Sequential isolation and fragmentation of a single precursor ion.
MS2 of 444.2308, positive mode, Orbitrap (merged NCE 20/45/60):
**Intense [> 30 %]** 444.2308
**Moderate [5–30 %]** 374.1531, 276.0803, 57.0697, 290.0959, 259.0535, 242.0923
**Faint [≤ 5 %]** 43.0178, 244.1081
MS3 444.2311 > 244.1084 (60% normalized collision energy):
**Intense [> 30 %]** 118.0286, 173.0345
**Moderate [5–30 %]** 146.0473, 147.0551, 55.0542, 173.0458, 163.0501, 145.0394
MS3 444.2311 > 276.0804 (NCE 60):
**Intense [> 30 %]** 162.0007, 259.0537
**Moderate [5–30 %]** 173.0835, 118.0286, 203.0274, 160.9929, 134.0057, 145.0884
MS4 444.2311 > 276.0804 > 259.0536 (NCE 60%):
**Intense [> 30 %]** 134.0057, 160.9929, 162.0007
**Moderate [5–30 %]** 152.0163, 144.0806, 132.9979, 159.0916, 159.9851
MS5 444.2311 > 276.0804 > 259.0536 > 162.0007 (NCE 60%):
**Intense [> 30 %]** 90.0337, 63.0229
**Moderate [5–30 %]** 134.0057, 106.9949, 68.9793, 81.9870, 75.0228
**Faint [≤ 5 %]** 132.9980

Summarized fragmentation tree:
C24H34N3O3S+ -(C11H20OS)-> C13H14N3O2+
C24H34N3O3S+ -(C11H20O)-> C13H14N3O2S+ -(H3N)-> C13H11N2O2S+
By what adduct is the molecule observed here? [M+H]+
Molecular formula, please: C24H33N3O3S
Deduced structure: C1CCN(C(=O)c2ccc3c(=O)n(CCCCC)c(SCC(=O)C(C)(C)C)nc3c2)C1
